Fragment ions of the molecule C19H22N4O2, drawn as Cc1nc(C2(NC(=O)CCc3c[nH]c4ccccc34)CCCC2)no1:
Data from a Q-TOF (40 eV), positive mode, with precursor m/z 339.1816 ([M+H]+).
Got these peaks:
130.0657:999[C9H8N+] 109.0766:293[C6H9N2+] 151.0874:283[C8H11N2O+] 84.0812:91[C5H10N+]
